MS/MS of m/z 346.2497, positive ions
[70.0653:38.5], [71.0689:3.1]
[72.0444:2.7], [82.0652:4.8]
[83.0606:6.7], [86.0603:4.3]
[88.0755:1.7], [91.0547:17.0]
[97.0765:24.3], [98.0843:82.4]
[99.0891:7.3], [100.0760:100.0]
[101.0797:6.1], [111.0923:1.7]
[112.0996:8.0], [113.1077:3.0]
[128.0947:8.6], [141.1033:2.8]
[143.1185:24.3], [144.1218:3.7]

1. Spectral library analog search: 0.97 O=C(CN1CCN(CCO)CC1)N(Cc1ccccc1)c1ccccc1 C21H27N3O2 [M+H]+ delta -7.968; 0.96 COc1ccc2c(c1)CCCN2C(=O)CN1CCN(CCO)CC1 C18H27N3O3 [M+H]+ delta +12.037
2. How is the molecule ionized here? [M+H]+
3. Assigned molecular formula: C20H31N3O2
4. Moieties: amide; alcohol; tertiary amine; benzene ring; piperazine
5. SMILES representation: O=C(CN1CCN(CCO)CC1)NCC1(c2ccccc2)CCCC1
6. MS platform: Bruker timsTOF Pro 2
7. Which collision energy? 60 eV
8. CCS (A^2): 184.4
